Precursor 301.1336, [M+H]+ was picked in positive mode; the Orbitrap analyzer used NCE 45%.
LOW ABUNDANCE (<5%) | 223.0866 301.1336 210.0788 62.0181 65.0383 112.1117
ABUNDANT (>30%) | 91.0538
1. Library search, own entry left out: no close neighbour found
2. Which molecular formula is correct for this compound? C20H16N2O
3. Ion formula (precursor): C20H17N2O+
4. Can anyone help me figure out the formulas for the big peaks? 91.0538 C7H7+
5. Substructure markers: 91.0538 = benzyl/tropylium
6. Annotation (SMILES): Oc1ccc(-c2nc3ccccc3n2Cc2ccccc2)cc1
